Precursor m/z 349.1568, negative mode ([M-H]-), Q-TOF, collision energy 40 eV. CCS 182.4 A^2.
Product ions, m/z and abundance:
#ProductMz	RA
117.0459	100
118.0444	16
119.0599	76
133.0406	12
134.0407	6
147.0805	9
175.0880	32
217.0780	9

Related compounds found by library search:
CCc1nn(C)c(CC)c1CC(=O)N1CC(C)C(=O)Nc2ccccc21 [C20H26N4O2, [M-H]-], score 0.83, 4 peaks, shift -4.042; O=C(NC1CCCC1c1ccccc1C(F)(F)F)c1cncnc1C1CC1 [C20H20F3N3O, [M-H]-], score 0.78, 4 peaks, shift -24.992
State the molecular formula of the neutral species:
C21H22N2O3
Structure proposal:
CC1CN(C(=O)CC2CCOc3ccccc32)c2ccccc2NC1=O
